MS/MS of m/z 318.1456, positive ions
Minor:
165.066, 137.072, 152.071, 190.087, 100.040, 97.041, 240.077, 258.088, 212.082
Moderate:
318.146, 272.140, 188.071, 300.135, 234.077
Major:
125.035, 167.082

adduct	[M+H]+
candidate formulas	C16H19N3O4 (+2.4 ppm), C11H25FNO6P (-6.4 ppm), C7H18F3N9S (+8.0 ppm); 41 CHNOPSFCl formulas within 10 ppm
formula	C16H19N3O4
precursor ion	C16H20N3O4+
fragments	300.135 C16H18N3O3+; 272.140 C15H18N3O2+; 188.071 C11H10NO2+; 167.082 C8H11N2O2+; 125.035 C5H5N2O2+
smiles	CC(C)c1noc(CCC(=O)Nc2cccc(CC(=O)O)c2)n1
instrument	Bruker timsTOF Pro 2
collision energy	20 eV
ccs	177.5
